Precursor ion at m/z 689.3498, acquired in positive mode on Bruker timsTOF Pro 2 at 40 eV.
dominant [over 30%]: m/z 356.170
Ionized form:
[2M+Na]+
Enter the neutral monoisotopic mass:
333.1801
MolecularFormula:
C16H23N5O3
Fragment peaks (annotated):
356.170 C16H23N5NaO3+
